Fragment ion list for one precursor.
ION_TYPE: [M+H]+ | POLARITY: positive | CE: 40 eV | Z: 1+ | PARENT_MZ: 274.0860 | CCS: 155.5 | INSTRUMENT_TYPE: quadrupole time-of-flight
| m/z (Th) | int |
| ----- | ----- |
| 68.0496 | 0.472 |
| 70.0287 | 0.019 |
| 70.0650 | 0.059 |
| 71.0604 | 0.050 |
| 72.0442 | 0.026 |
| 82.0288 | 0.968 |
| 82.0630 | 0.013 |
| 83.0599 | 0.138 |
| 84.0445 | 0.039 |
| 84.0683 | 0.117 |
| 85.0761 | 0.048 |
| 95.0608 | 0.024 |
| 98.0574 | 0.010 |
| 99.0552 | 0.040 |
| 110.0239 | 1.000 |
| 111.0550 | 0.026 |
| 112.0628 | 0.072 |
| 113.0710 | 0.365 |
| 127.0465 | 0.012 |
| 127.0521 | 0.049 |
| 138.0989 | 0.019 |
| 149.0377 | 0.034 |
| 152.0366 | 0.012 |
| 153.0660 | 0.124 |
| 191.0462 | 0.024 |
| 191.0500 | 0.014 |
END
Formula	C10H15N3O4S
Smiles	Cc1cc(C(=O)N2CCN(S(C)(=O)=O)CC2)on1
